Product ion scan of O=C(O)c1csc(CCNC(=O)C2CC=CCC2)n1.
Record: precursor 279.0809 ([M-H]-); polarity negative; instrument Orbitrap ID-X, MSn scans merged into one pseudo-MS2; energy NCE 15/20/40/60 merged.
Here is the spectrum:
above 30% of base peak | 56.9802, 127.0337 [C5H7N2S-], 148.0769, 235.0908 [C12H15N2OS-]
5-30% | 40.0191 [C2H2N-], 86.0070 [C3H4NS-], 124.0770 [C7H10NO-], 279.0804 [C13H15N2O3S-]
